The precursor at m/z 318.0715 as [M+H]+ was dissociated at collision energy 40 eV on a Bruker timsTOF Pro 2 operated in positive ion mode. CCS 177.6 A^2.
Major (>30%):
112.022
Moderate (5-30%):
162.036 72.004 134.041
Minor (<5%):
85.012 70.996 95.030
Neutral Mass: 317.0634
Precursor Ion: C15H13FN3O2S+
Fragments: 162.036 C9H5FNO+, 134.041 C8H5FN+, 95.030 C6H4F+
Formula: C15H12FN3O2S
Rdbe: 11
Groups: amide, benzene ring, thiazole, aryl fluoride
Smiles: c1c(-c2cccc(F)c2)noc1C(=O)NCc1nc(C)cs1
